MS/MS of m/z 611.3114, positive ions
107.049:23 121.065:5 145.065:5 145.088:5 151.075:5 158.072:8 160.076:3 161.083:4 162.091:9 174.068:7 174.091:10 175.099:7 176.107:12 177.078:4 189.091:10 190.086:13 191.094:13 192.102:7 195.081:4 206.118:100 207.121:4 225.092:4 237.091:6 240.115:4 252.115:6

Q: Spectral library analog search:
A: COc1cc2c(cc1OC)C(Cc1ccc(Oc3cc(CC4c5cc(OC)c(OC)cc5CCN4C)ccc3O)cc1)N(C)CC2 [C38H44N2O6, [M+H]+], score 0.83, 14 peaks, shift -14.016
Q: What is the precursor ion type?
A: [M+H]+
Q: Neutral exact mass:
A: 610.3043
Q: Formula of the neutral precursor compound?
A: C37H42N2O6
Q: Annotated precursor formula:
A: C37H43N2O6+
Q: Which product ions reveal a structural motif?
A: 107.049 = hydroxybenzyl
Q: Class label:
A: Benzylisoquinolines
Q: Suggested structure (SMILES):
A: COc1cc2c(cc1OC)C(Cc1ccc(O)c(Oc3cc4c(cc3OC)CCN(C)C4Cc3ccc(O)cc3)c1)N(C)CC2
Q: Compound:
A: Liensinine
Q: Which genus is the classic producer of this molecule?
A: Nelumbo
Q: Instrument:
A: Orbitrap ID-X
Q: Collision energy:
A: NCE 60
